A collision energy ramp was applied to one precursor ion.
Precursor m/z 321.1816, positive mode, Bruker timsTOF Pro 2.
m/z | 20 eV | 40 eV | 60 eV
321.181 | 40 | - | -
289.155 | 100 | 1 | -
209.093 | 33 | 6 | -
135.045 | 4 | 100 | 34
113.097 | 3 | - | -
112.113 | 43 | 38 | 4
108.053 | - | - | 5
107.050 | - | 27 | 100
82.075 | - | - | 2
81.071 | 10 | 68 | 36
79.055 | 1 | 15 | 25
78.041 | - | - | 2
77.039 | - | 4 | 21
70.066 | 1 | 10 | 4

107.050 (C7H7O+) becomes the base peak at high energy, while 289.155 (C16H21N2O3+) holds that role at low energy.
Question: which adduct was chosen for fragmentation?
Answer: [M+H]+
Question: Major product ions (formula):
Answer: 289.155 C16H21N2O3+, 209.093 C10H13N2O3+, 135.045 C8H7O2+, 112.113 C7H14N+, 107.050 C7H7O+, 81.071 C6H9+, 79.055 C6H7+, 77.039 C6H5+
Question: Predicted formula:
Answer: C17H24N2O4
Question: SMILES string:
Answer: COC1CCC(N(C)C(=O)NCc2ccc(C(=O)O)cc2)CC1
